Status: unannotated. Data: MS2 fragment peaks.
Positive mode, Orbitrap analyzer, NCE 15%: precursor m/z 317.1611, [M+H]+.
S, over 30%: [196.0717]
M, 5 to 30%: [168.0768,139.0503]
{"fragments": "196.0717 C8H10N3O3+, 168.0768 C7H10N3O2+, 139.0503 C6H7N2O2+", "formula": "C16H20N4O3", "rdbe": "9", "smiles": "COc1nn(C)cc1C(=O)NCC(=O)Nc1cccc(C)c1C"}
